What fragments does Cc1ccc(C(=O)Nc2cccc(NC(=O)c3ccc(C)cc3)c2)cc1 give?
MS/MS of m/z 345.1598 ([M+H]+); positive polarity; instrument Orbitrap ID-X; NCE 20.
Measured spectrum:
small | 93.069 [C7H9+]
medium | 119.049 [C8H7O+] / 253.097 [C15H13N2O2+] / 327.149 [C22H19N2O+]
large | 345.159 [C22H21N2O2+]
